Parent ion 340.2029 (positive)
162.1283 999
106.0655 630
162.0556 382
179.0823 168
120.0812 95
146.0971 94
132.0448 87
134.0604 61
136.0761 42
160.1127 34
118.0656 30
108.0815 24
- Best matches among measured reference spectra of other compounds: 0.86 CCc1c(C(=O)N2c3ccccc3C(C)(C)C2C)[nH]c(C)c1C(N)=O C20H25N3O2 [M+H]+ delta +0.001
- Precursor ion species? [M+H]+
- Monoisotopic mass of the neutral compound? 339.1947
- Formula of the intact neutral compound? C20H25N3O2
- What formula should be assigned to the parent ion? C20H26N3O2+
- Which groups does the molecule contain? amide; benzene ring
- Name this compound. 4-ethyl-2-methyl-5-[3-(propan-2-yl)-2,3-dihydro-1H-indole-1-carbonyl]-1H-pyrrole-3-carboxamide
- SMILES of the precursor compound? CCc1c(C(=O)N2CC(C(C)C)c3ccccc32)[nH]c(C)c1C(N)=O
- Instrument: Bruker timsTOF Pro 2
- Which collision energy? 40 eV
- Collision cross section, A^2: 184.4
